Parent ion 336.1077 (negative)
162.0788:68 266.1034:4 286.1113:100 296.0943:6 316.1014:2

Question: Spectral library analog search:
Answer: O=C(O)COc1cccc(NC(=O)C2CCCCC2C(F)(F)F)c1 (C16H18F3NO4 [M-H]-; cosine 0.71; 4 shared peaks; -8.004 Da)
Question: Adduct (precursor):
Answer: [M-H]-
Question: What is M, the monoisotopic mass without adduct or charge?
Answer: 337.1150
Question: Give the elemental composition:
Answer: C15H14F3N5O
Question: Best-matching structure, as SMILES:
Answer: Cc1nc(NCc2c(F)cccc2OC(F)F)c2cnn(C)c2n1
Question: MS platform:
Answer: Bruker timsTOF Pro 2
Question: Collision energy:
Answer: 20 eV
Question: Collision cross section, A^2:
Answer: 174.1
